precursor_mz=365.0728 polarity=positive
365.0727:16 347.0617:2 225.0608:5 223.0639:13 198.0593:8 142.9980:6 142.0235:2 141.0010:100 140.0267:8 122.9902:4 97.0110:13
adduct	[M+H]+
formula	C17H17ClN2O3S
precursor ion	C17H18ClN2O3S+
fragments	223.0639 C11H12ClN2O+; 141.0010 C6H5O2S+; 97.0110 C5H5S+
smiles	CN(Cc1csc(C(=O)O)c1)C1CCN(c2ccccc2Cl)C1=O
name	4-({[1-(2-chlorophenyl)-2-oxopyrrolidin-3-yl](methyl)amino}methyl)thiophene-2-carboxylic acid
instrument	Bruker timsTOF Pro 2
collision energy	stepped 20/40/60 eV
ccs	185.8
